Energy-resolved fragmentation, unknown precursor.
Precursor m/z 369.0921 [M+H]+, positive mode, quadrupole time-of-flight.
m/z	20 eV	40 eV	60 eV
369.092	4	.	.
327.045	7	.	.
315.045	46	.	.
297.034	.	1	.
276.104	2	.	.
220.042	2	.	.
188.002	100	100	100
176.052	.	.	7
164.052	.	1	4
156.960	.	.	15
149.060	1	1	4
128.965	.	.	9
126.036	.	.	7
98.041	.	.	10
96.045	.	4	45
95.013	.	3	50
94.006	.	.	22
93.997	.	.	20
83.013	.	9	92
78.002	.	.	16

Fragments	315.045 C12H12FN2O5S+; 95.013 C5H3O2+; 93.997 CH4NO2S+; 78.002 CH4NOS+
Formula	C16H17FN2O5S
Smiles	c1(OCC2CC2)ccc(F)cc1NC(=O)c1coc(S(=O)(=O)NC)c1
